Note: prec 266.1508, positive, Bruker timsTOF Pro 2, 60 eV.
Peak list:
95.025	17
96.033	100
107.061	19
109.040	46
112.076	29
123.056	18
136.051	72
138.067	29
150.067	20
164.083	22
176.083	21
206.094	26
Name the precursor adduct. [M+H]+. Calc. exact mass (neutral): 265.1426. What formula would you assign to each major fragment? 138.067 C6H8N3O+; 136.051 C6H6N3O+; 112.076 C6H10NO+; 109.040 C5H5N2O+; 96.033 C4H4N2O+. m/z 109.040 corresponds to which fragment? C5H5N2O+. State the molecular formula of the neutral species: C13H19N3O3. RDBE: 6. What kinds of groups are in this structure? methoxy; aniline nitrogen; morpholine; pyrimidine. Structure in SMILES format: COc1cc(N2CC(C)OC3(CCOC3)C2)ncn1.
